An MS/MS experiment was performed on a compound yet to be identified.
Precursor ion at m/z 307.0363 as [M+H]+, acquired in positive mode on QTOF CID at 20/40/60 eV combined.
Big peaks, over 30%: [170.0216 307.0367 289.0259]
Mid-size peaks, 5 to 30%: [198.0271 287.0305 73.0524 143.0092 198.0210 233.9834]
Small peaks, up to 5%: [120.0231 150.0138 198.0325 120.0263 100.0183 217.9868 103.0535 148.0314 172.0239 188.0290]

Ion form [M+H]+; neutral M computed as 307.0363 - 1.0073 = 306.0290.
83 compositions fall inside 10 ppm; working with C11H9F3N2O3S (+1.4 ppm; RDBE 7).
Diagnostic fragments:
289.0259 C11H8F3N2O2S+, loss of water (H2O)
287.0305 C11H9F2N2O3S+, loss of hydrogen fluoride (FH)
233.9834 C8H3F3NO2S+, loss of C3H7NO
170.0216 C8H3F3N+, loss of C3H7NO3S
150.0138 C8H2F2N+, loss of C3H8FNO3S
73.0524 C3H7NO+, loss of C8H3F3NO2S
Substructures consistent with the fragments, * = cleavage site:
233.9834 *S(=O)(=O)c1ccc(C#N)c(C(F)(F)F)c1
170.0216 *c1ccc(C#N)c(C(F)(F)F)c1
73.0524 *CC(=O)NC
What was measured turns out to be CNC(=O)CS(=O)(=O)c1ccc(C#N)c(C(F)(F)F)c1, i.e. C11H9F3N2O3S.
